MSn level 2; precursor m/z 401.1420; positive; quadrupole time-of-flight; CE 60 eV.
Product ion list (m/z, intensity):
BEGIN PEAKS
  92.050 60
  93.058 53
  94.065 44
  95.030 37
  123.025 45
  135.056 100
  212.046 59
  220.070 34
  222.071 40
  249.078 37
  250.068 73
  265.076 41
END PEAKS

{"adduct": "[M+H]+", "formula": "C23H17FN4O2", "name": "4-(4-fluorophenyl)-3-(2-hydroxyphenyl)-5-[(pyridin-3-yl)methyl]-1H,4H,5H,6H-pyrrolo[3,4-c]pyrazol-6-one", "smiles": "c12c(-c3ccccc3O)n[nH]c1C(=O)N(Cc1cccnc1)C2c1ccc(F)cc1"}
